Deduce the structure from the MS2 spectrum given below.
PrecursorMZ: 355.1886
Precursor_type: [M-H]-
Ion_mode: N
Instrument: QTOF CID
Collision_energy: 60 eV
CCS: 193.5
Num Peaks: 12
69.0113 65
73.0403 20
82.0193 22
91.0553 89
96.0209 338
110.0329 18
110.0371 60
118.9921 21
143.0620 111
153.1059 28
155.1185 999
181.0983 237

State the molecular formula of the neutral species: C18H24N6O2
Give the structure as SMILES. O=C(CNC(=O)Nc1cn(Cc2ccccc2)nn1)NC1CCCCC1
